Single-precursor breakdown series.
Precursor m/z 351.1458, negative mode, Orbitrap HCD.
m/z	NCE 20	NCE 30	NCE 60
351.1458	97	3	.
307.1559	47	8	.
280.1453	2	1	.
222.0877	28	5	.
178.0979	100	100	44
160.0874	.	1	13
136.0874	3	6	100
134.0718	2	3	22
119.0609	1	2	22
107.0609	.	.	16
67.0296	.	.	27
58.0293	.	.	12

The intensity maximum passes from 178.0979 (C9H12N3O-) at low energy to 136.0874 (C7H10N3-) at high energy.
1. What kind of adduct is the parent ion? [M-H]-
2. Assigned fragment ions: 307.1559 C18H19N4O-; 222.0877 C10H12N3O3-; 178.0979 C9H12N3O-; 160.0874 C9H10N3-; 136.0874 C7H10N3-; 134.0718 C7H8N3-; 119.0609 C7H7N2-; 107.0609 C6H7N2-
3. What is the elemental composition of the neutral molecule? C19H20N4O3
4. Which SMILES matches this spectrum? CC1Cn2nc(C(=O)O)cc2CN1C(=O)CCc1c[nH]c2ccccc12
